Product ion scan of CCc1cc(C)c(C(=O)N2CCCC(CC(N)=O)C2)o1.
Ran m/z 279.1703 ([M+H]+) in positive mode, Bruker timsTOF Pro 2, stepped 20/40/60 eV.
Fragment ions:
intense (over 30%): 137.060 [C8H9O2+]. moderate (5 to 30%): 126.092 [C7H12NO+] 169.098 [C8H13N2O2+] 262.145 [C15H20NO3+] 279.170 [C15H23N2O3+]. faint (up to 5%): 79.055 [C6H7+] 125.108 [C7H13N2+].
